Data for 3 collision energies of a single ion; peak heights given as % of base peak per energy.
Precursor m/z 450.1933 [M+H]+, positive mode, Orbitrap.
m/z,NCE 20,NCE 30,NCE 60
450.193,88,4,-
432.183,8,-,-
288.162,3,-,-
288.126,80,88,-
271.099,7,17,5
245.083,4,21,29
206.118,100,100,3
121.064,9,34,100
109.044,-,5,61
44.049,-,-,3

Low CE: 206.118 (C12H16NO2+) most intense. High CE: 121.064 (C8H9O+) most intense.
{"formula": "C24H24FN5O3", "smiles": "COc1ccc(CCC(=O)NCCn2ncc3c(=O)n(Cc4ccccc4F)cnc32)cc1"}
